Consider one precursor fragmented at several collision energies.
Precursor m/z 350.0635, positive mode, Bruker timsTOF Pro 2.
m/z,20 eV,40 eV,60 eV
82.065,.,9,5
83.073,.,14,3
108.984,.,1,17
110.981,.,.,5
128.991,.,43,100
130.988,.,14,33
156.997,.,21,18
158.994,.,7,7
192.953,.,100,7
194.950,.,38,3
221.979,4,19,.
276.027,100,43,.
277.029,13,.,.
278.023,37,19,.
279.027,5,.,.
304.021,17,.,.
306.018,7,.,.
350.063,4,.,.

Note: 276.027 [C11H12ClFNO2S+] is the top peak at low CE, replaced by 128.991 [C6H3ClF+] once the energy is high.
- Ion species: [M+H]+
- Assign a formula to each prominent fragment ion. 304.021 C12H12ClFNO3S+; 276.027 C11H12ClFNO2S+; 221.979 C7H6ClFNO2S+; 192.953 C6H3ClFO2S+; 128.991 C6H3ClF+; 108.984 C6H2Cl+; 83.073 C5H9N+
- Which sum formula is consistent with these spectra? C14H17ClFNO4S
- SMILES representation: CCOC(=O)C1CCCN(S(=O)(=O)c2cccc(Cl)c2F)C1
